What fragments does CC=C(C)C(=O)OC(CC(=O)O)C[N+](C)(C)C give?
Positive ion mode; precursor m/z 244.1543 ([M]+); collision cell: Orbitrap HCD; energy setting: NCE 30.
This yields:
- +++ > 30 %: 85.0283 [C4H5O2+]
- ++ 5–30 %: 83.0490 [C5H7O+] 185.0810 [C9H13O4+]
- + ≤ 5 %: 60.0807 [C3H10N+] 101.0597 [C5H9O2+]
